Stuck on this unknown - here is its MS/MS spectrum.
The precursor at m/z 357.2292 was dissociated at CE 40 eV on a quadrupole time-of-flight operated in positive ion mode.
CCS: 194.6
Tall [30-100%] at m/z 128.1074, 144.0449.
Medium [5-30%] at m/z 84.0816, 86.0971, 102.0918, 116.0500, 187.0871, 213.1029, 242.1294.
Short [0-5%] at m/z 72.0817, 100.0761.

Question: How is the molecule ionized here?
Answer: [M+H]+
Question: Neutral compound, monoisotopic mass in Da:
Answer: 356.2212
Question: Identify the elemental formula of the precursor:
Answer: C20H29N4O2+
Question: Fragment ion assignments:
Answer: 242.1294 C14H16N3O+; 144.0449 C9H6NO+; 128.1074 C7H14NO+; 102.0918 C5H12NO+; 86.0971 C5H12N+
Question: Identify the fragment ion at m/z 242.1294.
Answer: C14H16N3O+
Question: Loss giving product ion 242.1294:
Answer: C6H13NO
Question: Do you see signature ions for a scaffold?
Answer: 100.0761 = methylene-morpholinium
Question: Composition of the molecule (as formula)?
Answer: C20H28N4O2
Question: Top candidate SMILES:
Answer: CCN1CCOC(CN2CCN(C(=O)c3ccc(C#N)cc3C)CC2)C1
